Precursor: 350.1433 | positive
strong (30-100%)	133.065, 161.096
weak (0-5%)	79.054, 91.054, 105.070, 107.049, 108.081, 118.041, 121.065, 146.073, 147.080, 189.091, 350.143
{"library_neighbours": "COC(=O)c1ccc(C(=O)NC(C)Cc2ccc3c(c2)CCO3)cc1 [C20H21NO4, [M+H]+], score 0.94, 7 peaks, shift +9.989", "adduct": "[M+H]+", "candidate_formulas": "C16H20FN5OS (-3.5 ppm), C18H23NO4S (+3.6 ppm), C14H23NO9 (-3.6 ppm), C10H19F4N5O4 (-3.7 ppm); 31 CHNOPSFCl formulas within 5 ppm", "formula": "C18H23NO4S", "fragments": "161.096 C11H13O+; 133.065 C9H9O+; 91.054 C7H7+", "smiles": "COc1ccc(C2(C(=O)N3CC4CCS(=O)(=O)C4C3)CCC2)cc1", "instrument": "Orbitrap ID-X", "collision_energy": "stepped or merged NCE 15/20/30/60"}
